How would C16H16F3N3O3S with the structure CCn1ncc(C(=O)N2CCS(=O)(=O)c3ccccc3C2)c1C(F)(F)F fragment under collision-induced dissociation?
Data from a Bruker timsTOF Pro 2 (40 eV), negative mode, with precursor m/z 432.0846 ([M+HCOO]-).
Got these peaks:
386.0752: 3; 360.0598: 5; 360.0539: 4; 327.0583: 3; 296.1001: 6; 294.0888: 2; 265.0490: 6; 202.0476: 3; 190.0532: 4; 189.0651: 20; 189.0305: 3; 187.0452: 5; 179.0401: 6; 169.0588: 15; 163.0487: 100 "C6H6F3N2-"; 141.0032: 28
Collision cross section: 186.9
